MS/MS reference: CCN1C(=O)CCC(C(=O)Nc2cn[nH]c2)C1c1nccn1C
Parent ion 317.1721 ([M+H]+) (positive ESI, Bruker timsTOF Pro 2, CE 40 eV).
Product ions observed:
intermediate: 152.071. dominant: 83.061 95.061 98.060 121.077 126.092 133.077 135.092 161.071 163.087 189.066 234.125.
